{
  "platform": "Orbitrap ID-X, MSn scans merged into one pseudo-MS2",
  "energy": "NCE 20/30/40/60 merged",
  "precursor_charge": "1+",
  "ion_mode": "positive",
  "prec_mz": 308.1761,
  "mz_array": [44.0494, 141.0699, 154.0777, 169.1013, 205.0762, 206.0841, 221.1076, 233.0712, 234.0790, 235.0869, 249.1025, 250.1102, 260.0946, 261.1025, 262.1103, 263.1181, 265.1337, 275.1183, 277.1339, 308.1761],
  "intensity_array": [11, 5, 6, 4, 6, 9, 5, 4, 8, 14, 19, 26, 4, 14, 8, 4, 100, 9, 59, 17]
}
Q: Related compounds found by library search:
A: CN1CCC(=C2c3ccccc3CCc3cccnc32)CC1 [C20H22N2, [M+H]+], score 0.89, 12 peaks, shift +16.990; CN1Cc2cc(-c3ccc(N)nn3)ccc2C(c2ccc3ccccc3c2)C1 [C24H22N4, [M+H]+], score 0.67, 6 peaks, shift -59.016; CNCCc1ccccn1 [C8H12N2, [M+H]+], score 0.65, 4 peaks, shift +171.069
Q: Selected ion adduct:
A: [M+H]+
Q: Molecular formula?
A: C19H21N3O
Q: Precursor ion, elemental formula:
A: C19H22N3O+
Q: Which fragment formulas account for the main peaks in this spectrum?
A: 277.1339 C18H17N2O+, 265.1337 C17H17N2O+, 261.1025 C17H13N2O+, 250.1102 C16H14N2O+, 249.1025 C16H13N2O+
Q: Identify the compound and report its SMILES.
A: CN1CCC(=C2c3ccccc3CCn3c(C=O)cnc32)CC1
Q: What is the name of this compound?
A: Alcaftadine
